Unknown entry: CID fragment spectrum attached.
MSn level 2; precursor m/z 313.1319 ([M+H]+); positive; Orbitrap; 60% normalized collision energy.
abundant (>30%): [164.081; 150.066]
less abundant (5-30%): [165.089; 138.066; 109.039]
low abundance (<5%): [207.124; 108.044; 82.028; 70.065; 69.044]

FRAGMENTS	164.081 C8H10N3O+; 150.066 C7H8N3O+; 138.066 C6H8N3O+
FORMULA	C13H20N4O3S
GROUPS	methoxy, aniline nitrogen, sulfonamide, pyrimidine
SMILES	n1c(OC)ccnc1N1CC(CN(C)S(=O)(=O)C2CC2)C1
